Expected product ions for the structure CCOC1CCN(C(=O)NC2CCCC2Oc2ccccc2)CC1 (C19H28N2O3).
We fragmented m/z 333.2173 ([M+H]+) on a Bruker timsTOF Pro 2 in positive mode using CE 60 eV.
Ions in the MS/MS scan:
82.066:8[C5H8N+] 84.082:100[C5H10N+] 95.050:3[C6H7O+] 100.040:7 110.061:3[C6H8NO+] 110.097:2[C7H12N+] 112.112:3[C7H14N+] 128.072:12[C6H10NO2+]
